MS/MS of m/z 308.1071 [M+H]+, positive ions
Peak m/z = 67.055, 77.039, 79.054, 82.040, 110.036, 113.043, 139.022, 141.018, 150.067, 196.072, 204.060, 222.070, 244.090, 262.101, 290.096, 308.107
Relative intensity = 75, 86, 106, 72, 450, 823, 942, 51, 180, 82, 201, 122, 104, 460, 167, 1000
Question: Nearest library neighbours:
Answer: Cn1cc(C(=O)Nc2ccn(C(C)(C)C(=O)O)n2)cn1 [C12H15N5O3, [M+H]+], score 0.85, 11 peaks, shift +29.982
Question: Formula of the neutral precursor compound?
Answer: C14H17N3O3S
Question: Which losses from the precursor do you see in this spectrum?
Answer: CH2O2 (formic acid (or H2O + CO)) to 262.101
Question: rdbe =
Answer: 8
Question: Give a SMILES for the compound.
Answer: Cc1cc(C(=O)Nc2ccn(C(C)(C)C(=O)O)n2)sc1C
Question: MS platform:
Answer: Bruker timsTOF Pro 2
Question: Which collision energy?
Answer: 20/40/60 eV combined
Question: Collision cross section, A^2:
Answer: 174.7
